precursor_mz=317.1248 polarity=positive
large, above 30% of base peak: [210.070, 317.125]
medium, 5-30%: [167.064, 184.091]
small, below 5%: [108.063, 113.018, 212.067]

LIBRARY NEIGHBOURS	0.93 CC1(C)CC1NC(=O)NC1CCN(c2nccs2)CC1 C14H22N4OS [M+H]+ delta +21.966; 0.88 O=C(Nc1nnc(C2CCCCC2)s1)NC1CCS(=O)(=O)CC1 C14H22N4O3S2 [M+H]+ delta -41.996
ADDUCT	[M+H]+
CANDIDATE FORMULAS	C8H22ClN6O3P (-1.4 ppm), C13H24ClF2O2P (+1.5 ppm), C13H18F2N4OS (+1.9 ppm), C11H12N10O2 (+9.7 ppm); 50 CHNOPSFCl formulas within 10 ppm
FORMULA	C13H18F2N4OS
SMILES	O=C(NC1CCN(c2nccs2)CC1)NC1CC(F)(F)C1
INSTRUMENT	Bruker timsTOF Pro 2
COLLISION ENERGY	20 eV
CCS	172.0
